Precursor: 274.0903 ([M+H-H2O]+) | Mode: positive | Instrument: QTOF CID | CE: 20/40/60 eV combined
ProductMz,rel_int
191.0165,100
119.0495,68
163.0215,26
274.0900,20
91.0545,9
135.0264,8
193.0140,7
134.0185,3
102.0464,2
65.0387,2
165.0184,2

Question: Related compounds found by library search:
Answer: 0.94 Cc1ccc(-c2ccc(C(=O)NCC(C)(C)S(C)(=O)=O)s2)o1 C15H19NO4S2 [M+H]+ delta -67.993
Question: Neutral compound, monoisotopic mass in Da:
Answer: 291.0929
Question: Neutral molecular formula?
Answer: C15H17NO3S
Question: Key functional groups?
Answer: amide, alcohol, furan, thiophene
Question: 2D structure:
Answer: Cc1ccc(-c2ccc(C(=O)NCC3(CO)CC3)s2)o1
